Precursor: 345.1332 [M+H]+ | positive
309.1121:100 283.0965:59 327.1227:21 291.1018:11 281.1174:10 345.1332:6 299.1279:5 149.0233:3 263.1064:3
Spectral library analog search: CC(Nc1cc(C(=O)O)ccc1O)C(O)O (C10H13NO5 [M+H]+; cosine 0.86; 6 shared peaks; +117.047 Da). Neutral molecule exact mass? 344.1260. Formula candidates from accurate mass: C19H20O6 (-0.2 ppm), C17H20ClF3N2 (-2.3 ppm), C20H24OS2 (-2.7 ppm), C14H29ClO3S2 (+3.7 ppm); 40 CHNOPSFCl formulas within 5 ppm. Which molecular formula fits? C19H20O6. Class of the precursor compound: Benzenoids / Tetralins. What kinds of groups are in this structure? ketone, phenol, alcohol, benzene ring. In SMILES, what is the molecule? CC1CC(=O)C2=C(C1)CC(O)C1(O)C2C(=O)c2cccc(O)c2C1O. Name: Elmycin A. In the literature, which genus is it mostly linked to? Streptomyces. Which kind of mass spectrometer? Orbitrap ID-X. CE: 20% (normalized).
